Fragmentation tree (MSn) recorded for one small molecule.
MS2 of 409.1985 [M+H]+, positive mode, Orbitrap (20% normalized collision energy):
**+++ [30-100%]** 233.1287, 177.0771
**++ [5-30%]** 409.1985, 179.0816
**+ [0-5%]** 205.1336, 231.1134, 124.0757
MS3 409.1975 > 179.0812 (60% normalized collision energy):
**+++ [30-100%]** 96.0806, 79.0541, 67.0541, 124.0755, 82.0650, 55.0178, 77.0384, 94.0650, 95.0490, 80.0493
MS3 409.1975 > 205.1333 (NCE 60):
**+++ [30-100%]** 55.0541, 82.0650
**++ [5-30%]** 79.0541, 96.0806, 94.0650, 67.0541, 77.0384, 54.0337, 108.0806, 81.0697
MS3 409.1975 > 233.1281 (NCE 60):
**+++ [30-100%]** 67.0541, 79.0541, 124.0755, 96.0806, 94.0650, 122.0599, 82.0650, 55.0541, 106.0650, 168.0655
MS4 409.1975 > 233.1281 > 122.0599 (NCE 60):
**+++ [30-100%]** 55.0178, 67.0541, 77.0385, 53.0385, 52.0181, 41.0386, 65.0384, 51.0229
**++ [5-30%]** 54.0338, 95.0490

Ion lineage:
C21H25N6O3+ -(C12H14N4O)-> C9H11N2O2+
C21H25N6O3+ -(C9H8N4O2)-> C12H17N2O+
C21H25N6O3+ -(C8H8N4O)-> C13H17N2O2+ -(C6H9NO)-> C7H8NO+
Q: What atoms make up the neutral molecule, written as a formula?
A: C21H24N6O3
Q: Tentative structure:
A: Cn1cc(-c2cnc(OC3CCN(C(=O)c4noc5c4CCCC5)CC3)nc2)cn1
